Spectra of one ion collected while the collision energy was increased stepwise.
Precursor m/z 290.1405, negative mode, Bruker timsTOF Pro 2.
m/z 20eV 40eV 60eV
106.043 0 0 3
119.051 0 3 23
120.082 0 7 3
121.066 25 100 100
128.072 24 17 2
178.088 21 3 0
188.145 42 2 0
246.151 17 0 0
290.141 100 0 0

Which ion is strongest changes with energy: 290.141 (C16H20NO4-) at the low end, 121.066 (C8H9O-) at the high end.
Question: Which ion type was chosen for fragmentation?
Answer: [M-H]-
Question: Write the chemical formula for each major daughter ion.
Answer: 246.151 C15H20NO2-, 188.145 C13H18N-, 178.088 C10H12NO2-, 128.072 C6H10NO2-, 121.066 C8H9O-, 119.051 C8H7O-
Question: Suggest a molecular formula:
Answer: C16H21NO4
Question: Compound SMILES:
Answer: Cc1ccc(OCC(=O)N2CCCC(C(=O)O)C2)cc1C
